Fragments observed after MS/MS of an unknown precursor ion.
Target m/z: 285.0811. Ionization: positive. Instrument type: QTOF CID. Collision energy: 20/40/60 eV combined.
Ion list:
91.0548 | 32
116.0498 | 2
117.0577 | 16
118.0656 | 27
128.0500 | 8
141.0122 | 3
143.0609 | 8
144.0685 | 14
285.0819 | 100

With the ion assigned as [M+H]+, the free molecule has mass 285.0811 - 1.0073 = 284.0738.
Elemental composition C14H12N4OS (+2.3 ppm, RDBE 11), picked from 39 formulas within 10 ppm.
Peak-by-peak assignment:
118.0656 C8H8N+, loss of C6H5N3OS
117.0577 C8H7N+, loss of C6H6N3OS
91.0548 C7H7+, loss of C7H6N4OS; benzyl/tropylium
ID: Cc1cc(=O)n2nc(N3CCc4ccccc43)sc2n1  FORMULA: C14H12N4OS
